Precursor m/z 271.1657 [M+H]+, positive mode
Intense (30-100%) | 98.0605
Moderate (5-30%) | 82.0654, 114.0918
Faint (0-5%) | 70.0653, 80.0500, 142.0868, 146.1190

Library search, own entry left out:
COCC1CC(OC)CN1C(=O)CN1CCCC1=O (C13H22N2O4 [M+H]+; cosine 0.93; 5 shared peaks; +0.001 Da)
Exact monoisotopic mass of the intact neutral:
270.1580
Formulas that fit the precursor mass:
C13H22N2O4 (+1.7 ppm), C11H24F2N2OS (+2.5 ppm), C16H21F3 (-4.1 ppm), C13H25ClF2O (+8.2 ppm), C13H23ClN4 (-10.0 ppm); 13 CHNOPSFCl formulas within 10 ppm
Which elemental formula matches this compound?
C13H22N2O4
Annotate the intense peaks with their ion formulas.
142.0868 C7H12NO2+; 114.0918 C6H12NO+; 98.0605 C5H8NO+; 82.0654 C5H8N+
Substructure-indicative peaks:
70.0653 = pyrrolinium (proline/pyrrolidine immonium)
Deduced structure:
COCC1CC(OC)CN1C(=O)C1CCC(=O)N1C
MS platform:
Bruker timsTOF Pro 2
Energy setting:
40 eV
Collision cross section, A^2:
161.3
